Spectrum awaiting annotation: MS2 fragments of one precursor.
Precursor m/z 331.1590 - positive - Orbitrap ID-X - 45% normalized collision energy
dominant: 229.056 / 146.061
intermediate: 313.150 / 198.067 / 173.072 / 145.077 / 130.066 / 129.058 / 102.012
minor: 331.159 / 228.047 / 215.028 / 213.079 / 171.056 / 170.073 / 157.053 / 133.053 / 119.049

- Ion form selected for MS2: [M+H]+
- Which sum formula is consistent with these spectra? C17H22N4OS
- Which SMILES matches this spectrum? CCCCCCSc1nnc2c(n1)OC(C)Nc1ccccc1-2
